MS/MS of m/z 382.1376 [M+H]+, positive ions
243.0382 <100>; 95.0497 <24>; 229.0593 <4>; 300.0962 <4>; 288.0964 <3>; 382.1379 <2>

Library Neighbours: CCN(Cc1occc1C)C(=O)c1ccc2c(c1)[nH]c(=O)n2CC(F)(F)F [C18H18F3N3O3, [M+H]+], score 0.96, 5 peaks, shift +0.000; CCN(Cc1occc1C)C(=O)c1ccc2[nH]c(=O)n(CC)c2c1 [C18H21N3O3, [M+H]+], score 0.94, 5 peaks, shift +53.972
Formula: C18H18F3N3O3
Rdbe: 10
Smiles: o1ccc(C)c1CN(CC)C(=O)c1ccc2[nH]c(=O)n(CC(F)(F)F)c2c1
Instrument: Bruker timsTOF Pro 2
Collision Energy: 20 eV
Ccs: 184.5
